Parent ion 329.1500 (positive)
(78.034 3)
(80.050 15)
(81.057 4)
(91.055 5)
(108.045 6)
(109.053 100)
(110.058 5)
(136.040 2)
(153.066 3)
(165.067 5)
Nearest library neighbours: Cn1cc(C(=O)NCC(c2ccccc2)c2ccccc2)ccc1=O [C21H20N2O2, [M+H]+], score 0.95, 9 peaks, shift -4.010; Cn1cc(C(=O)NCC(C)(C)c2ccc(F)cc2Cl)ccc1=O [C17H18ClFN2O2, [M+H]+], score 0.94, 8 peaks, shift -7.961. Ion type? [M+H]+. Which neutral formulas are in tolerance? C18H20N2O4 (+1.3 ppm), C21H19F3 (-3.5 ppm), C16H17FN6O (-6.3 ppm), C8H22Cl2N10 (+6.5 ppm); 49 CHNOPSFCl formulas within 10 ppm. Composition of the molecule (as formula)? C18H20N2O4. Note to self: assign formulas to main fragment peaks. 165.067 C8H9N2O2+; 109.053 C6H7NO+; 108.045 C6H6NO+; 91.055 C7H7+; 80.050 C5H6N+. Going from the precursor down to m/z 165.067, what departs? C10H12O2. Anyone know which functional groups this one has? carboxylic acid; amide; benzene ring; pyridine. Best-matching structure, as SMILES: CCC(CNC(=O)c1ccn(C)c(=O)c1)(C(=O)O)c1ccccc1. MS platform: Bruker timsTOF Pro 2. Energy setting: 60 eV. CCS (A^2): 179.0.
